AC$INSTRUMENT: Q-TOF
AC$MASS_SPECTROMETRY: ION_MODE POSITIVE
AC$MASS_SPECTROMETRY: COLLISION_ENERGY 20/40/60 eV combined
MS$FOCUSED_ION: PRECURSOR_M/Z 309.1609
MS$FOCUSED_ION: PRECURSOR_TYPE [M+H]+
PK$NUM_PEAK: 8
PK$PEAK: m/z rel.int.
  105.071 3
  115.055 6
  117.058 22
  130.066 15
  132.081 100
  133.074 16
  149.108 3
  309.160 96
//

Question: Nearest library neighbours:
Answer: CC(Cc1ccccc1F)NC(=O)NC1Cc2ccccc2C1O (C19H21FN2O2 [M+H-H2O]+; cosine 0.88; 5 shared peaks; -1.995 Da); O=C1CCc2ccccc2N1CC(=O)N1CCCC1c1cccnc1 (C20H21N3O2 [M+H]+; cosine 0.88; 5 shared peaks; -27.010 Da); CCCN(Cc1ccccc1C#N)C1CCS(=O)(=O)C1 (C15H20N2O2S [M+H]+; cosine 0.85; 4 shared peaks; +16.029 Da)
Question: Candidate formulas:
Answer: C9H21FN8OS (-2.2 ppm), C18H25ClO2 (-2.2 ppm), C19H20N2O2 (+3.7 ppm), C11H21F5N2O2 (+4.2 ppm), C16H21F5 (-8.8 ppm); 26 CHNOPSFCl formulas within 10 ppm
Question: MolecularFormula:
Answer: C19H20N2O2
Question: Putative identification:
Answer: 7-hydroxy-N-(5,6,7,8-tetrahydroquinolin-6-yl)-2,3-dihydro-1H-indene-1-carboxamide
Question: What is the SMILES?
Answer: O=C(NC1CCc2ncccc2C1)C1CCc2cccc(O)c21
